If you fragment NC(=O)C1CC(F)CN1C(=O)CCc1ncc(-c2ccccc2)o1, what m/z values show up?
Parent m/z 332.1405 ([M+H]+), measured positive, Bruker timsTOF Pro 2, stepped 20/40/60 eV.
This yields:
# DOMINANT [above 30% of base peak]
200.071	103.055	158.061 [C7H9FNO2+]
# INTERMEDIATE [5-30%]
332.141 [C17H19FN3O3+]	117.070
# MINOR [below 5%]
105.034	77.039 [C6H5+]	172.076 [C11H10NO+]
CCS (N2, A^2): 177.1
